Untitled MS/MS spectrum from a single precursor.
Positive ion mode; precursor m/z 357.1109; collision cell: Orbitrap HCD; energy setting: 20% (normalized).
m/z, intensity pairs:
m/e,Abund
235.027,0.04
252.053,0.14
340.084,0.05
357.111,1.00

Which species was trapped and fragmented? [M+H]+
How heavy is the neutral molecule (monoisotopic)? 356.1040
Mass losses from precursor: H3N (ammonia) to 340.084
Proposed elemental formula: C18H17ClN4O2
Q: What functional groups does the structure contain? amide; methoxy; benzene ring; pyridine; aryl chloride
What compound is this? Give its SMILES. COc1cc2c(NC(C)c3ccccn3)c(C(N)=O)cnc2cc1Cl
